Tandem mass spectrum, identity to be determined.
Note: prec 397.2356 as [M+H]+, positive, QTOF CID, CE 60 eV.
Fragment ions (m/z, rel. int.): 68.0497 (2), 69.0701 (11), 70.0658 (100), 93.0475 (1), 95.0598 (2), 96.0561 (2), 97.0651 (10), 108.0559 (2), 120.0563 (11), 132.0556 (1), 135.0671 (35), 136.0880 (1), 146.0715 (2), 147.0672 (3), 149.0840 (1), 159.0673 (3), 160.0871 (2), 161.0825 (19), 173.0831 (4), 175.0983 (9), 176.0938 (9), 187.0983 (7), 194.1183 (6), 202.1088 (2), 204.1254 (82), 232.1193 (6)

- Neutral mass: 396.2274
- State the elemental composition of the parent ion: C21H29N6O2+
- Main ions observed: 204.1254 C10H14N5+, 161.0825 C8H9N4+, 135.0671 C6H7N4+, 120.0563 C6H6N3+, 70.0658 C4H8N+
- Formula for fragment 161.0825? C8H9N4+
- Loss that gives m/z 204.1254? C11H15NO2
- Any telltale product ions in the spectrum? 70.0658 = pyrrolinium (proline/pyrrolidine immonium)
- Composition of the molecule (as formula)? C21H28N6O2
- In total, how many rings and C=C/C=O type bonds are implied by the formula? 11
- Identify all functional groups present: amide; aniline nitrogen; pyrrolidine; imidazole
- Which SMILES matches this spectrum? O=C(C1CCCN1C(=O)C1CCCC1)N1CCC(Nc2ccc3nccn3n2)C1
